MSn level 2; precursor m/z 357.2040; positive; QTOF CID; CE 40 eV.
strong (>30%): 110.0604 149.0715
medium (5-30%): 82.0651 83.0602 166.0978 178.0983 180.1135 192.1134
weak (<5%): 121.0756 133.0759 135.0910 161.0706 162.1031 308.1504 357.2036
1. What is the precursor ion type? [M+H]+
2. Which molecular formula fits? C18H24N6O2
3. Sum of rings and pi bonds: 10
4. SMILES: CN1C(=O)CC(CNC(=O)c2cn3c(n2)CCCC3)C1c1nccn1C
